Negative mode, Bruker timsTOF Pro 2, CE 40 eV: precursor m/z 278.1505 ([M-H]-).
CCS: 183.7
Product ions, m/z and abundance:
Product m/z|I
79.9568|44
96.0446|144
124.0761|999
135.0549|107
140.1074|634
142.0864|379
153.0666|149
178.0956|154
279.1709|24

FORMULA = C14H21N3O3
SMILES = Cn1cc(CCC(=O)NC2CCC(C(=O)O)CC2)cn1
NAME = 4-[3-(1-methyl-1H-pyrazol-4-yl)propanamido]cyclohexane-1-carboxylic acid
